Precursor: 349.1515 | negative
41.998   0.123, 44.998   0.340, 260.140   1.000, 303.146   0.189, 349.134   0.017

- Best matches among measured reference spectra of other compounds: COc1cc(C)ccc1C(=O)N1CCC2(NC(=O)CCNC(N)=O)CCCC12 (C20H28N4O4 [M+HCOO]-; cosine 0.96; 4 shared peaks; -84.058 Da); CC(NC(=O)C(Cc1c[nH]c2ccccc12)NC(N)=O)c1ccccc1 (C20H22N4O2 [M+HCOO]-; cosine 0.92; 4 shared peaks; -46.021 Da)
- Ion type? [M+HCOO]-
- Which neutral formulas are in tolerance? C15H20N4O3 (-0.8 ppm), C11H24F3N2O2P (+1.8 ppm), C10H21ClN8O (+2.0 ppm); 13 CHNOPSFCl formulas within 5 ppm
- Assigned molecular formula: C15H20N4O3
- Which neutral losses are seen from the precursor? CH2O2 (formic acid from the adduct) to 303.146
- Give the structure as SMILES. c1cc(C)ccc1N1CCC(NC(=O)C(C)NC(N)=O)C1=O
- Instrument: Orbitrap ID-X
- CE: 20% (normalized)
